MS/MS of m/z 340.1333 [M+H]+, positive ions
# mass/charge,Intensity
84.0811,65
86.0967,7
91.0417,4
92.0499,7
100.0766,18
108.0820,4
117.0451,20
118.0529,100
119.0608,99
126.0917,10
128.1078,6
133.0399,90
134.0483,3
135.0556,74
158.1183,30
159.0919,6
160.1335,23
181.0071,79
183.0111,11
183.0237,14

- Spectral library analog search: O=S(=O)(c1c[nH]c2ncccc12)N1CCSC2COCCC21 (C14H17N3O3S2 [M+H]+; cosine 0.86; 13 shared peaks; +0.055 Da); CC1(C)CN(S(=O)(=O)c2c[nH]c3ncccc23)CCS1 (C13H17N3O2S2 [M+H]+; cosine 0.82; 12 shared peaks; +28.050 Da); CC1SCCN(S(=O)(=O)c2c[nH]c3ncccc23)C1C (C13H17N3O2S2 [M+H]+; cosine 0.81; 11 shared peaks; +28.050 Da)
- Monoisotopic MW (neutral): 339.1253
- Which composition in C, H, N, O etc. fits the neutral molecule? C15H21N3O4S
- Peak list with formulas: 181.0071 C7H5N2O2S+; 158.1183 C8H16NO2+; 119.0608 C7H7N2+; 118.0529 C7H6N2+; 84.0811 C5H10N+
- How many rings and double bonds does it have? 7
- What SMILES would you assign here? COCC1CN(S(=O)(=O)c2c[nH]c3ncccc23)CC(C)(C)O1
- Instrument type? Bruker timsTOF Pro 2
- Energy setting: 40 eV
- Collision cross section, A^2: 186.6
